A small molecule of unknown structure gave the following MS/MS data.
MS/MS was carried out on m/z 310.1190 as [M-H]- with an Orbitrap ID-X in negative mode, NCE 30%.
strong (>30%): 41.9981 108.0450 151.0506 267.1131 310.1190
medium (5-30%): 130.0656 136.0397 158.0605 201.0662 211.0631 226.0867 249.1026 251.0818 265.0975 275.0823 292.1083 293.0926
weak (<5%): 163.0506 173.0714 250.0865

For [M-H]- the neutral molecule weighs 310.1190 + 1.0073 = 311.1263.
Considering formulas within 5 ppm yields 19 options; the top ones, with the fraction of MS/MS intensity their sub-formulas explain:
C11H18N7O2P +1.0 ppm, 79%
C17H17N3O3 -2.3 ppm, 99%
C8H19FN7O3P -2.7 ppm, 98%
C10H14FN9O2 +2.7 ppm, 79%
Coverage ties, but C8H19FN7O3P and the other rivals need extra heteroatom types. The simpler C17H17N3O3 is right (-2.3 ppm; RDBE 11).
Here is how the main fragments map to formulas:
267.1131 C16H15N2O2-, loss of isocyanic acid (CHNO)
251.0818 C15H11N2O2-, loss of C2H5NO
151.0506 C7H7N2O2-, loss of C10H9NO
108.0450 C6H6NO-, loss of C11H10N2O2
41.9981 CNO-, loss of C16H16N2O2; cyanate
Observed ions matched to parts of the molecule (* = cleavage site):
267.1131 *C1Cc2ccccc2CN1C(=O)c1cc(C)[nH]c(=O)c1
251.0818 *c1cc(C(=O)N2Cc3ccccc3CC2*)cc(=O)[nH]1
151.0506 *N(*)C(=O)c1cc(C)[nH]c(=O)c1
108.0450 *c1cc(C)[nH]c(=O)c1
Best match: Cc1cc(C(=O)N2Cc3ccccc3CC2C(N)=O)cc(=O)[nH]1 [C17H17N3O3]
